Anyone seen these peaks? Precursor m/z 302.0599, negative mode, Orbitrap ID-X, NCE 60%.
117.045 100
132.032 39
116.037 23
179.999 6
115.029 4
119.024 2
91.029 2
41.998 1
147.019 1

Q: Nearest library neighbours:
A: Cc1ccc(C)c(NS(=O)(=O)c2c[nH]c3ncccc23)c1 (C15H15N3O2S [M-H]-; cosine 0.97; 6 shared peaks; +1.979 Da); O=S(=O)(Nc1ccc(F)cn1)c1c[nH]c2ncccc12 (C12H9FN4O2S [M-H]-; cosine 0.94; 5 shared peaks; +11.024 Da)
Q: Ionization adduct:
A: [M-H]-
Q: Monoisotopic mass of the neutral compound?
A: 303.0678
Q: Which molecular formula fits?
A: C14H13N3O3S
Q: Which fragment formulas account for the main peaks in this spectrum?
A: 179.999 C7H4N2O2S-, 117.045 C7H5N2-, 116.037 C7H4N2-, 115.029 C7H3N2-
Q: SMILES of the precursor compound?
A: [nH]1cc(S(=O)(=O)Nc2ccccc2OC)c2cccnc12
Q: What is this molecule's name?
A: N-(2-methoxyphenyl)-1H-pyrrolo[2,3-b]pyridine-3-sulfonamide
